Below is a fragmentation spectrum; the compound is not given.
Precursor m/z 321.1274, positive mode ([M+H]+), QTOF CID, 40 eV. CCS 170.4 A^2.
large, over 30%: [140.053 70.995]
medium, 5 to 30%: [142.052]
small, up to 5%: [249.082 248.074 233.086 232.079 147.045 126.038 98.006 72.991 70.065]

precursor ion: C16H21N2O3S+
formula: C16H20N2O3S
rdbe: 8
groups: amide; benzene ring; thiazole
smiles: CC(Oc1ccc(OCc2csc(C(C)C)n2)cc1)C(N)=O
